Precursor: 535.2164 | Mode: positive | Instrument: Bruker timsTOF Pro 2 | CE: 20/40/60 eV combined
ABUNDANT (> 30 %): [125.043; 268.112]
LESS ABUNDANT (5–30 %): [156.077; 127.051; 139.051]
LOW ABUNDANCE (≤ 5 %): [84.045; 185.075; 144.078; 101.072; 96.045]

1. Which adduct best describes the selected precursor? [2M+H]+
2. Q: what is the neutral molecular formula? C12H17N3O2S
3. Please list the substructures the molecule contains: lactam; urea; thiophene
4. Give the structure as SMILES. CCc1ccc(CNC(=O)NC2CNC(=O)C2)s1
